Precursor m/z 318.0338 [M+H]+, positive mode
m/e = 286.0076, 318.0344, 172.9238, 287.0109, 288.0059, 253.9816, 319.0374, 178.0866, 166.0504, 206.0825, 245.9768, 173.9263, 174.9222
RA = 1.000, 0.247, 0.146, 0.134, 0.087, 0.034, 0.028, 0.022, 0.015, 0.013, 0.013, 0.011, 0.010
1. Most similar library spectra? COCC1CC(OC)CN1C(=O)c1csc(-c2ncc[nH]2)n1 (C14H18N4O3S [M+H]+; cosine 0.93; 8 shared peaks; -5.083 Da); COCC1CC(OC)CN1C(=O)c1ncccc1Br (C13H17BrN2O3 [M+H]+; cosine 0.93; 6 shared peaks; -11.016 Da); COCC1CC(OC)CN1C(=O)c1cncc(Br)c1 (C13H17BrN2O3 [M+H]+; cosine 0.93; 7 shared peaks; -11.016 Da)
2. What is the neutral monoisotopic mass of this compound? 317.0263
3. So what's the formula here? C12H16BrNO4
4. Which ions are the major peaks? 286.0076 C11H13BrNO3+; 253.9816 C10H9BrNO2+; 172.9238 C5H2BrO2+
5. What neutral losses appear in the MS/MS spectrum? CH4O (methanol) to 286.0076
6. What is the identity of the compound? (2S,4S)-1-(5-bromofuran-3-carbonyl)-4-methoxy-2-(methoxymethyl)pyrrolidine
7. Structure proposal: COCC1CC(OC)CN1C(=O)c1coc(Br)c1
8. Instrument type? Bruker timsTOF Pro 2
9. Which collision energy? 20 eV
10. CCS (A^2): 160.6
